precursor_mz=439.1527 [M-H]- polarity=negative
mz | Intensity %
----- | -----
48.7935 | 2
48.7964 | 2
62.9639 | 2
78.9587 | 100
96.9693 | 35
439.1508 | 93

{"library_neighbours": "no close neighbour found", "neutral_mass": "440.1600", "formula": "C21H29O8P", "fragments": "96.9693 H2O4P-; 78.9587 O3P-", "class": "Pregnane steroids", "smiles": "CC12C=CC(=O)C=C1CCC1C2C(O)CC2(C)C1CCC2(O)C(=O)COP(=O)(O)O", "name": "Prednisolone phosphate", "instrument": "Orbitrap ID-X, MSn scans merged into one pseudo-MS2", "collision_energy": "merged NCE 20/40/45/60"}
